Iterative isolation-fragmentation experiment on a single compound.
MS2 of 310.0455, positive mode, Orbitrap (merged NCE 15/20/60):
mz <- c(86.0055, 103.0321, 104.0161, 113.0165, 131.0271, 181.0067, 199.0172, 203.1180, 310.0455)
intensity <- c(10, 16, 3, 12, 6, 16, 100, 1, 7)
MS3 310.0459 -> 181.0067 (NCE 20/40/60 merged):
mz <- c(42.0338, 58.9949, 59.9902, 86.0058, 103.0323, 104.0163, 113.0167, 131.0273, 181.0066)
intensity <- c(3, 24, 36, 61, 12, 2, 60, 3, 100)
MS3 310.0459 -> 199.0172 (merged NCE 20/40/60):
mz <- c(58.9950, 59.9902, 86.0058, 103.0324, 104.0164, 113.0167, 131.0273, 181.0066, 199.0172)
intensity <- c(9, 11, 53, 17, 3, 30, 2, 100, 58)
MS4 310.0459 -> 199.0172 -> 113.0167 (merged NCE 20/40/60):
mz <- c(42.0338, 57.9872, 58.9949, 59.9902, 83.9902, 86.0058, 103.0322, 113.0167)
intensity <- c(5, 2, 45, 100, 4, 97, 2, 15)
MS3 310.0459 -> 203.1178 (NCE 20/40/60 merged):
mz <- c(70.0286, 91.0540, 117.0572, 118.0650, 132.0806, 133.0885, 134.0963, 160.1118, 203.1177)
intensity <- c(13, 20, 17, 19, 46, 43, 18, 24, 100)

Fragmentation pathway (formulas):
C13H10F2N3O2S+ -(C6H5F2N)-> C7H5N2O2S+
C13H10F2N3O2S+ -(C3H8FOS)-> C10H2FN3O+
Ion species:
[M+H]+
Deduce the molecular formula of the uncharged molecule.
C13H9F2N3O2S
Structural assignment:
O=C(Nc1c(F)cccc1F)c1cnc2n(c1=O)CCS2
